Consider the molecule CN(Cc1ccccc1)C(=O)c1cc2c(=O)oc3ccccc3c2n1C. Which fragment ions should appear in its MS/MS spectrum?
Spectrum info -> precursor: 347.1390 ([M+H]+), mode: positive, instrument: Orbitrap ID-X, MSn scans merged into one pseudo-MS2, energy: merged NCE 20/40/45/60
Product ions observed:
m/z 41.0386; 3 | 51.0229; 5 | 63.0228; 4 | 65.0385; 44 | 75.0229; 8 [C6H3+] | 91.0540; 100 [C7H7+] | 129.0334; 3 [C9H5O+] | 129.0446; 6 | 157.0283; 16 | 198.0549; 5 [C12H8NO2+] | 199.0627; 4 [C12H9NO2+] | 212.0706; 7 | 226.0499; 13 [C13H8NO3+] | 290.1175; 5 | 347.1386; 80 [C21H19N2O3+]
